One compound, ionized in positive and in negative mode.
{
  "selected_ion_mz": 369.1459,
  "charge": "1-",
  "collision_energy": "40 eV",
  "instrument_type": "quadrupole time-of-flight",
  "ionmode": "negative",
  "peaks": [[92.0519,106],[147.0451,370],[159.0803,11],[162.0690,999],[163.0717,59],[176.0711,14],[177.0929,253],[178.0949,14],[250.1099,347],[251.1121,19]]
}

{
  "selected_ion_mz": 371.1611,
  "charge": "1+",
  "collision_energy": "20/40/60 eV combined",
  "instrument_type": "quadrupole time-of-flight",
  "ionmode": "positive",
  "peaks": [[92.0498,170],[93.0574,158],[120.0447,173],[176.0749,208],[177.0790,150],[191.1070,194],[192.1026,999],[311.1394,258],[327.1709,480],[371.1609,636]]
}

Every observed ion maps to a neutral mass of 370.1532 from 369.1459 as [M-H]-, 370.1538 from 371.1611 as [M+H]+.
{"formula": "C20H22N2O5", "fragments": "from the [M+H]+ precursor, 327.1709 C19H23N2O3+, 311.1394 C18H19N2O3+, 192.1026 C11H14NO2+, 191.1070 C12H15O2+, 120.0447 C7H6NO+", "smiles": "COc1cc2c(cc1OC)C(CC(=O)O)N(C(=O)Cc1cccnc1)CC2"}
